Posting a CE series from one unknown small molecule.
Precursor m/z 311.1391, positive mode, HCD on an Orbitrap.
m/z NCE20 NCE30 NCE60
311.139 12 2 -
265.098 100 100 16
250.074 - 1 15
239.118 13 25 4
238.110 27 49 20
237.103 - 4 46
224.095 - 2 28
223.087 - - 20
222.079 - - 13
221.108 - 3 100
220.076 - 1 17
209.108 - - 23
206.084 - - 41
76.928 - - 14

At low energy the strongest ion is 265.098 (C16H13N2O2+), but at high energy 221.108 (C15H13N2+) outgrows it.
What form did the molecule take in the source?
[M+H]+
Which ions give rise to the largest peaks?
265.098 C16H13N2O2+; 250.074 C15H10N2O2+; 239.118 C15H15N2O+; 238.110 C15H14N2O+; 237.103 C15H13N2O+; 224.095 C14H12N2O+; 223.087 C14H11N2O+; 222.079 C14H10N2O+
MolecularFormula:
C18H18N2O3
What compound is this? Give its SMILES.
CCOC(=O)c1c(C)[nH]c(C=C2C(=O)Nc3ccccc32)c1C
Proposed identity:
VEGF Receptor 2 Kinase Inhibitor I
